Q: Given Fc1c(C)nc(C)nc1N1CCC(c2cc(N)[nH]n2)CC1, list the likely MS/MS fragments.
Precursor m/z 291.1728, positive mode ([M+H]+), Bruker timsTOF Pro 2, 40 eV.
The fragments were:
154.0782	100	C7H9FN3+
291.1731	67	C14H20FN6+
142.0783	50	C6H9FN3+
150.1034	33	C8H12N3+
96.0564	24	C4H6N3+
148.0874	15	C8H10N3+
125.0516	14	C6H6FN2+
136.0878	12	C7H10N3+
138.1032	12	C7H12N3+
127.0670	12	C6H8FN2+
122.0722	11	C6H8N3+
110.0718	10	C5H8N3+
